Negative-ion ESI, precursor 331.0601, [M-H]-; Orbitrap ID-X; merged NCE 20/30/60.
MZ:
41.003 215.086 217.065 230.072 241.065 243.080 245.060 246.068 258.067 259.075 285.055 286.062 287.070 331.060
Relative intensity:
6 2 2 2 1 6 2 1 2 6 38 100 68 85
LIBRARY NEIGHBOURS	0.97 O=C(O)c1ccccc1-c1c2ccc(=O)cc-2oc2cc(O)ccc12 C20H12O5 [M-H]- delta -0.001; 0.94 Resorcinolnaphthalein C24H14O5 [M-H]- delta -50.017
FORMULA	C20H12O5
FRAGMENTS	287.070 C19H11O3-; 286.062 C19H10O3-; 285.055 C19H9O3-; 259.075 C18H11O2-; 243.080 C18H11O-; 41.003 C2HO-
RDBE	15
GROUPS	lactone, phenol, benzene ring
NAME	fluorescein
SMILES	O=C1OC2(c3ccc(O)cc3Oc3cc(O)ccc32)c2ccccc21
